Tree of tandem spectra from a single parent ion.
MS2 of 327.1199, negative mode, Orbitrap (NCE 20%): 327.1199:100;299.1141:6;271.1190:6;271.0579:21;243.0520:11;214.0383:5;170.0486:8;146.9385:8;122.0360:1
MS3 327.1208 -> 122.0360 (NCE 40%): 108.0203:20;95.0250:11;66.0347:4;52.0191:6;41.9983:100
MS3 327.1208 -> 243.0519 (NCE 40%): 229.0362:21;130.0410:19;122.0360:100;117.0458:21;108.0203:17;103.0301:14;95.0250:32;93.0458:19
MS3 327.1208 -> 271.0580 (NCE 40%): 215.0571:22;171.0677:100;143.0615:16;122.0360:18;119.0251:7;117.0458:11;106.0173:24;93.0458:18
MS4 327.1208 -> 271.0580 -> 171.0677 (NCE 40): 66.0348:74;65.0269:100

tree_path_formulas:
C15H15N6O3- -(C4H8)-> C11H7N6O3-
Which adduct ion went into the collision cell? [M-H]-
Best-fit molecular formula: C15H16N6O3
Substance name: IOX4
Suggested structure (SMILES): CC(C)(C)OC(=O)c1ccc(-n2[nH]cc(-n3ccnn3)c2=O)nc1
